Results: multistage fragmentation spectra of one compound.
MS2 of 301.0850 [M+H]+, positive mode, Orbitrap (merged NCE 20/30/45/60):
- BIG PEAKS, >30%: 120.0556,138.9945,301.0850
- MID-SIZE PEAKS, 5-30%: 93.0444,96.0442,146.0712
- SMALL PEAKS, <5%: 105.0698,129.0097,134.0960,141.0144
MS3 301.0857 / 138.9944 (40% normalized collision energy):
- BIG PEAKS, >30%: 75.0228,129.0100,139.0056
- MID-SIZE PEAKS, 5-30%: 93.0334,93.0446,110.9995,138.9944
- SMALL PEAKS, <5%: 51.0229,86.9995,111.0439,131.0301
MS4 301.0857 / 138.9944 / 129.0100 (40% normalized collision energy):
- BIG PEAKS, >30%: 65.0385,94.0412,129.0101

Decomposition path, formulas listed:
C15H14ClN4O+, minus C8H10N4 gives C7H4ClO+
FORMULA: C15H13ClN4O
SMILES: CC(NC(=O)c1ccc(Cl)cc1)c1nnc2ccccn12
